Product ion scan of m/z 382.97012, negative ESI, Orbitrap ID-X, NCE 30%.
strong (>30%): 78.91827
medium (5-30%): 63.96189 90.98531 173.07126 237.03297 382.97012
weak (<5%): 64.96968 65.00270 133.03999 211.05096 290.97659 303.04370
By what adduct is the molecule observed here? [M-H]-. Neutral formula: C14H13BrN2O4S. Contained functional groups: amide; aniline nitrogen; sulfonamide; benzene ring; furan; aryl bromide. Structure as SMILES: O=C(Nc1cccc(N2CCCS2(=O)=O)c1)c1ccc(Br)o1.
